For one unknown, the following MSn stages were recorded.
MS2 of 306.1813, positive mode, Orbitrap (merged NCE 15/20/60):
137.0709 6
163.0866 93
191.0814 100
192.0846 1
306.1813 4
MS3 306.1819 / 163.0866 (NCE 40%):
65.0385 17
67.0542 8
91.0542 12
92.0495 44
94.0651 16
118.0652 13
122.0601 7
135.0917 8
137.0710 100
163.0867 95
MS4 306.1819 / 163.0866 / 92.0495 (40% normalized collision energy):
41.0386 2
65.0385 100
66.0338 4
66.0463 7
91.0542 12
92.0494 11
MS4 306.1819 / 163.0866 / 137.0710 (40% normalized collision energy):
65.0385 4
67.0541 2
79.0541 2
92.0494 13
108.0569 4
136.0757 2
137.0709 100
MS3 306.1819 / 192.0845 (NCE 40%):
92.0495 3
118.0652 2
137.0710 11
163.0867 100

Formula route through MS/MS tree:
C16H24N3O3+, minus C7H13NO2 gives C9H11N2O+, minus C3H5NO gives C6H6N+
C16H24N3O3+, minus C7H13NO2 gives C9H11N2O+, minus C2H2 gives C7H9N2O+
1. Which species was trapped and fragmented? [M+H]+
2. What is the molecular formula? C16H23N3O3
3. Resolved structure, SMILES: CC(C(=O)NCC1CCOCC1)n1nc2c(cc1=O)CCC2
